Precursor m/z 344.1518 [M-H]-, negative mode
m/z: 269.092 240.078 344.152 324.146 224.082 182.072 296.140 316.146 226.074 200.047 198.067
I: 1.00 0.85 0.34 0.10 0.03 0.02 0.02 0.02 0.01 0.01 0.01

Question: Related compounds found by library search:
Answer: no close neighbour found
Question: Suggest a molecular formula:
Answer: C17H20FN5O2
Question: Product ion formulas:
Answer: 324.146 C17H18N5O2-; 269.092 C13H11N5O2-
Question: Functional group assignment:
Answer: amide, benzene ring, aryl fluoride
Question: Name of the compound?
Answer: N-[5-(5-cyclopropyl-1H-1,2,3,4-tetrazol-1-yl)-2-fluorophenyl]-2-(cyclopropylmethoxy)propanamide
Question: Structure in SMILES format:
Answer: CC(OCC1CC1)C(=O)Nc1cc(-n2nnnc2C2CC2)ccc1F
Question: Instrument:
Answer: Bruker timsTOF Pro 2
Question: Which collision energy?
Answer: 20 eV
Question: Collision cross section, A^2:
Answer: 184.3
